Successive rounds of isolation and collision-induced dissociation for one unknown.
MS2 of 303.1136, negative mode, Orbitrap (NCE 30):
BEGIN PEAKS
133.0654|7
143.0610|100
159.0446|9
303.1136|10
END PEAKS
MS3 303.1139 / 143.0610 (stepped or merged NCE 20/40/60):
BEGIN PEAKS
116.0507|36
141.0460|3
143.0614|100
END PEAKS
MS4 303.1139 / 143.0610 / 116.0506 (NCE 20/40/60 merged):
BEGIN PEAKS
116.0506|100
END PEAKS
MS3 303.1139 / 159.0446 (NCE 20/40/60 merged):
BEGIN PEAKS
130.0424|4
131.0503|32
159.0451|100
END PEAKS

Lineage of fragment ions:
C19H15N2O2-, minus C10H8O2 gives C9H7N2-, minus CHN gives C8H6N-
C19H15N2O2-, minus C9H8N2 gives C10H7O2-
Question: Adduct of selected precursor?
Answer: [M-H]-
Question: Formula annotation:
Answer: C19H16N2O2
Question: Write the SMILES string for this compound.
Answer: O=C(Nc1cnc2ccccc2c1)C1CCOc2ccccc21
